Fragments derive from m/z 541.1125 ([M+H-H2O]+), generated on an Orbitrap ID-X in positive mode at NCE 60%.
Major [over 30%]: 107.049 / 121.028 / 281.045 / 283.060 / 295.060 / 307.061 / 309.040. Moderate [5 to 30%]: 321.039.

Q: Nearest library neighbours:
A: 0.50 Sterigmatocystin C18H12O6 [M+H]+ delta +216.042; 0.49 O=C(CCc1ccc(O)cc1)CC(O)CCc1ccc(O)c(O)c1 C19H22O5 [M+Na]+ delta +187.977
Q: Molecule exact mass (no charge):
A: 558.1162
Q: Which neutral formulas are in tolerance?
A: C30H22O11 (-0.8 ppm), C19H24F2N2O15 (+2.4 ppm), C11H26Cl2F5N10O4P (-2.8 ppm), C22H29Cl2N6O3PS (+3.8 ppm), C30H21F6O2P (-4.6 ppm); 397 CHNOPSFCl formulas within 5 ppm
Q: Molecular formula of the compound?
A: C30H22O11
Q: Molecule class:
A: 2-arylbenzofuran flavonoids
Q: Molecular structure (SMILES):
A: O=C1c2c(O)cc(O)cc2OC12c1c(cc(O)c3c1OC(c1ccc(O)cc1)C(O)C3)OC2(O)c1ccc(O)cc1
